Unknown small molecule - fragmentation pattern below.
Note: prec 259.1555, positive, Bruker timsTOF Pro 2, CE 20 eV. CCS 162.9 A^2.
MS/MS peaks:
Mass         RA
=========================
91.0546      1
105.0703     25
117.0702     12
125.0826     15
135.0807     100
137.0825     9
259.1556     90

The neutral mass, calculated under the [M+H]+ assumption, is 259.1555 - 1.0073 = 258.1482 Da.
Taking C14H18N4O from the 10 candidates at 10 ppm (+0.6 ppm error, RDBE 8).
Peak-by-peak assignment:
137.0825 C6H9N4+, loss of C8H10O
135.0807 C9H11O+, loss of C5H8N4
125.0826 C5H9N4+, loss of C9H10O
117.0702 C9H9+, loss of C5H10N4O
105.0703 C8H9+, loss of C6H10N4O
Substructure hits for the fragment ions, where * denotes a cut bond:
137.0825 *CNc1nnc(C)c(C)n1
135.0807 *Cc1ccc(CCO)cc1
125.0826 *Nc1nnc(C)c(C)n1
117.0702 *CCc1ccc(C*)cc1
Everything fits Cc1nnc(NCc2ccc(CCO)cc2)nc1C, a C14H18N4O molecule.
